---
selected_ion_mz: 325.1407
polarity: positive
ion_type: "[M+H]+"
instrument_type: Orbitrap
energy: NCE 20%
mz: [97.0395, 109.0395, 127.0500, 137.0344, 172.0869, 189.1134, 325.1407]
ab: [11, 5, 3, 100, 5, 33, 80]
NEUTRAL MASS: 324.1335
CANDIDATE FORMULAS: C16H16N6O2 (-0.2 ppm), C11H19F3N6S (-3.0 ppm), C15H20F4O3 (-4.4 ppm); 27 CHNOPSFCl formulas within 5 ppm
FORMULA: C16H16N6O2
PRECURSOR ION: C16H17N6O2+
FRAGMENTS: 189.1134 C10H13N4+, 172.0869 C10H10N3+, 137.0344 C6H5N2O2+, 109.0395 C5H5N2O+, 97.0395 C4H5N2O+
GROUPS: amide, pyridine, pyrazole
SMILES: Cn1nccc1-c1cncc(CNC(=O)Cn2ncccc2=O)c1
